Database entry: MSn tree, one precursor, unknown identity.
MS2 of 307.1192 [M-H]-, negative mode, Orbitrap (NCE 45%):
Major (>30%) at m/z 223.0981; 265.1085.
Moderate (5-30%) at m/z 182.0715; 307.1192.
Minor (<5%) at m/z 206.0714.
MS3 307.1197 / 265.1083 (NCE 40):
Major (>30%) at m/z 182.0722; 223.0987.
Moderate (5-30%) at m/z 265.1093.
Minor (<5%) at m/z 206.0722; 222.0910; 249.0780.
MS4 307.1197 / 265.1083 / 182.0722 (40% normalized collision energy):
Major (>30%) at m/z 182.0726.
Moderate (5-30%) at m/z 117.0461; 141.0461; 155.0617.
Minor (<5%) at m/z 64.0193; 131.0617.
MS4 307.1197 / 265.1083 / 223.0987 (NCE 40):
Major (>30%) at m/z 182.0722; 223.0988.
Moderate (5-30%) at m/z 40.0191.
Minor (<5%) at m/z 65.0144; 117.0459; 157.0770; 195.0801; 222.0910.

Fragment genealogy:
C17H15N4O2-, minus C2H2O gives C15H13N4O-, minus C2H2O gives C13H11N4-
formula: C17H16N4O2
smiles: c1c(NC(C)=O)cc(NC(C)=O)cc1-c1nc2ccccc2[nH]1
